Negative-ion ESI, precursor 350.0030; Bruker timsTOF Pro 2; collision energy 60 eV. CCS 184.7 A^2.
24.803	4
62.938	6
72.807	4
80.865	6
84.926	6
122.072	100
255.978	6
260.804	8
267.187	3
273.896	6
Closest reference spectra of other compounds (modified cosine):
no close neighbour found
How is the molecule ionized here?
[M-H]-
Which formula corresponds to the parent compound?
C15H14BrNO4
State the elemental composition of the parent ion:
C15H13BrNO4-
Proposed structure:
O=C(O)C1CCCN(C(=O)c2cc3cccc(Br)c3o2)C1
